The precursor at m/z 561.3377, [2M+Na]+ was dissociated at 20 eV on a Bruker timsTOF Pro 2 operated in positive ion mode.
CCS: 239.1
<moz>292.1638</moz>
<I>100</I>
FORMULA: C13H23N3O3
